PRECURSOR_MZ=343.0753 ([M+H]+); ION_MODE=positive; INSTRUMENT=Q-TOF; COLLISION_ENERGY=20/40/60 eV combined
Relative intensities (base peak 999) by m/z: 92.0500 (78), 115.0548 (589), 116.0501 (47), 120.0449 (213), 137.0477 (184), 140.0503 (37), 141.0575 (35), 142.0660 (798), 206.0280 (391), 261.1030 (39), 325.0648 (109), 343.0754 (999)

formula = C17H14N2O4S
smiles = Cc1cnc2c(S(=O)(=O)Nc3cccc(C(=O)O)c3)cccc2c1
